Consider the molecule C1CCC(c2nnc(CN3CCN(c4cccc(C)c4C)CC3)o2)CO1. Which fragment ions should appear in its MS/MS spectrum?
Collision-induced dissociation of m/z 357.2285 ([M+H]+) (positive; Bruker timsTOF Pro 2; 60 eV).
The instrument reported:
             m/z    интенсивность        отнесение
==================================================
         70.0661               12           C4H8N+
        105.0706               29            C8H9+
        117.0579               24           C8H7N+
        130.0657               15           C9H8N+
        131.0733               20           C9H9N+
        132.0815               80          C9H10N+
        144.0815               65         C10H10N+
        145.0883               94         C10H11N+
        146.0957               15         C10H12N+
        158.0969                9         C11H12N+
        160.1130              100         C11H14N+
        173.1082               18        C11H13N2+
        187.1236               15        C12H15N2+
        188.1315               88        C12H16N2+
        202.1469                5        C13H18N2+
        203.1548                9        C13H19N2+
Collision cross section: 189.8
